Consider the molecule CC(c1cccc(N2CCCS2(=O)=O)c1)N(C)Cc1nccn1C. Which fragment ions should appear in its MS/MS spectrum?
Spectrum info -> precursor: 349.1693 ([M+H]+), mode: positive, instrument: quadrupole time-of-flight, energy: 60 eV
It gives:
83.0604 8
95.0608 100
103.0548 7
104.0500 6
104.0623 7
105.0701 8
115.0547 6
117.0578 18
130.0658 10
132.0814 79
143.0735 14
158.0966 10
